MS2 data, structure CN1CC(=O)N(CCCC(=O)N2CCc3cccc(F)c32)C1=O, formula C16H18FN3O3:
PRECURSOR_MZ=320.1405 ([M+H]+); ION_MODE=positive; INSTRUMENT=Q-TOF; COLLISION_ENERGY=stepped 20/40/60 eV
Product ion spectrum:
        Mass         Int.
-------------------------
      70.065            4
      82.065            6
      84.044            4
      99.055           27
     115.050            4
     126.055           12
     127.051           19
     127.087            9
     138.072           17
     139.087           33
     146.040            9
     155.082           59
     164.051            5
     183.077          100
     206.098            4
     320.141            4
CCS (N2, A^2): 170.0
